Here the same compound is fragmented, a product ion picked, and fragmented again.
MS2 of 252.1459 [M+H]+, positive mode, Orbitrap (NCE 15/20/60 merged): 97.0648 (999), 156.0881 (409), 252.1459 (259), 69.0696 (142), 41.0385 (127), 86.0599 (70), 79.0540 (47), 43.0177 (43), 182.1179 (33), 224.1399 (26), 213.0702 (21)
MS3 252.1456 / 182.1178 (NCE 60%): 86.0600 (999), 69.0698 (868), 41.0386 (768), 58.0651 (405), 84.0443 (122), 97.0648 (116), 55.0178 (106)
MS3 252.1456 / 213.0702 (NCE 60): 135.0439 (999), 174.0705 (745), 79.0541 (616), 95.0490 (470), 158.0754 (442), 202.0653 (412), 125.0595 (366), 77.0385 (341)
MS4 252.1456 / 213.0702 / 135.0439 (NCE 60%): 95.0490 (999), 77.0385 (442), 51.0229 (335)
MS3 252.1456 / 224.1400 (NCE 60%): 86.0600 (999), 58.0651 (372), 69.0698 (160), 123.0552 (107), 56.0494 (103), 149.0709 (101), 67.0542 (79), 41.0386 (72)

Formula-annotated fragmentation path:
C11H18N5O2+, minus CH2N4 gives C10H16NO2+
C11H18N5O2+, minus N2 gives C11H18N3O2+
- What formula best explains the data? C11H17N5O2
- What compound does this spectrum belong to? 4-[(1S)-2,2-dimethylcyclopropanecarbonyl]-2-(1H-1,2,3,4-tetrazol-5-yl)morpholine
- Structure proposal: CC1(C)CC1C(=O)N1CCOC(c2nn[nH]n2)C1
